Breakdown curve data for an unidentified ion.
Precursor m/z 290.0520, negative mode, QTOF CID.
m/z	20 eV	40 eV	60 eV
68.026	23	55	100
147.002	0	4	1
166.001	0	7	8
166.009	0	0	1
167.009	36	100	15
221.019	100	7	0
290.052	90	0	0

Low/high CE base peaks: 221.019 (C10H6FN2OS-) / 68.026 (C2H2N3-).
{"adduct": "[M-H]-", "fragments": "221.019 C10H6FN2OS-; 167.009 C7H4FN2S-; 68.026 C2H2N3-", "formula": "C12H10FN5OS", "smiles": "C(=O)(CCn1cncn1)Nc1nc2ccc(F)cc2s1"}
